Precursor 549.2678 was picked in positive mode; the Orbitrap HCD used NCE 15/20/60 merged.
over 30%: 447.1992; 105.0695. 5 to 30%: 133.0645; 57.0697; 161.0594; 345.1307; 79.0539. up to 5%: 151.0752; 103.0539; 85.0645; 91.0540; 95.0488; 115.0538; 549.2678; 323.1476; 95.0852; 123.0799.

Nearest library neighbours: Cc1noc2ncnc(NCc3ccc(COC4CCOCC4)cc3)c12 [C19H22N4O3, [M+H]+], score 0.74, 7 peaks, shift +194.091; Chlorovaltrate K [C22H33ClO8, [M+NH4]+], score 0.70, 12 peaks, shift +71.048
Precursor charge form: [M+Na]+
Neutral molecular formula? C27H42O10
Fragment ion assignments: 447.1992 C22H32NaO8+; 345.1307 C17H22NaO6+; 161.0594 C10H9O2+; 151.0752 C9H11O2+; 133.0645 C9H9O+; 105.0695 C8H9+; 79.0539 C6H7+; 57.0697 C4H9+
What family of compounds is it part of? Organic acids and derivatives > Carboxylic acids and derivatives > Tetracarboxylic acids and derivatives
Structure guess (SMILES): C1C2C(COC(=O)CC(C)C)=COC(OC(=O)CC(C)C)C2C(O)(COC(=O)CC(C)C)C1OC(C)=O
